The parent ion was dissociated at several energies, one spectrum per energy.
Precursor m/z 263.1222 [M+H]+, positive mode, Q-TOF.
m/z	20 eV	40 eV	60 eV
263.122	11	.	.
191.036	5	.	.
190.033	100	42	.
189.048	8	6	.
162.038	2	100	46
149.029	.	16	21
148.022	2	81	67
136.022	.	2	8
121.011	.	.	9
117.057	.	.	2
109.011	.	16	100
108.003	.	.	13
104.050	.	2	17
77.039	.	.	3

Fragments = 190.033 C10H8NOS+, 162.038 C9H8NS+, 149.029 C8H7NS+, 148.022 C8H6NS+
Formula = C14H18N2OS
Smiles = CC(CC)NC(=O)CCc1nc2ccccc2s1
